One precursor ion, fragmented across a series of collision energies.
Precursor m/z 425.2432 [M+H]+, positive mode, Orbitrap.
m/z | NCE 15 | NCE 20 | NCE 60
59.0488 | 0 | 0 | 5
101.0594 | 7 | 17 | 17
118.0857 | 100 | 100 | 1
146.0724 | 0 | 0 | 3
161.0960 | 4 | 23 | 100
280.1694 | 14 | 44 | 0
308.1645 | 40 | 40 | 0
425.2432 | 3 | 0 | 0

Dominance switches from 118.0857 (C5H12NO2+) to 161.0960 (C11H13O+) across the collision energy range.
Question: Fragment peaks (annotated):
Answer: 308.1645 C20H22NO2+; 280.1694 C19H22NO+; 161.0960 C11H13O+; 118.0857 C5H12NO2+; 101.0594 C5H9O2+
Question: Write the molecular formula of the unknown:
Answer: C25H32N2O4
Question: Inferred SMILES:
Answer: COC(=O)CCCNC(=O)C(Cc1ccccc1)NC(=O)c1ccc(C(C)(C)C)cc1
